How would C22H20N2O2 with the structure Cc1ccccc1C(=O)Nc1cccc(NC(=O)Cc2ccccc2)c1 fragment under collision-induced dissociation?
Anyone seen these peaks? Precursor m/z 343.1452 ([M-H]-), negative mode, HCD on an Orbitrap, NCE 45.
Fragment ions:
30-100% at m/z 225.1023 251.0816.
5-30% at m/z 41.9980 91.0547 117.0339 133.0400 159.0192.
0-5% at m/z 343.1442.
